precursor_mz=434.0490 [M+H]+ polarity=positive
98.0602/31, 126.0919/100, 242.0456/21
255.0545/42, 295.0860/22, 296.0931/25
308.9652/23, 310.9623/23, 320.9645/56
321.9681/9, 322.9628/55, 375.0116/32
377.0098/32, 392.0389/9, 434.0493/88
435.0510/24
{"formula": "C17H16BrF4N3O", "fragments": "375.0116 C15H12BrF4N2+, 320.9645 C11H6BrF4N2+, 296.0931 C15H12F4N2+, 295.0860 C15H11F4N2+, 255.0545 C12H7F4N2+, 242.0456 C11H6F4N2+, 126.0919 C7H12NO+, 98.0602 C5H8NO+", "smiles": "CC(=O)NC1CCN(c2cc(C(F)(F)F)nc3c(F)cc(Br)cc23)CC1", "instrument": "Bruker timsTOF Pro 2", "collision_energy": "40 eV", "ccs": "186.6"}
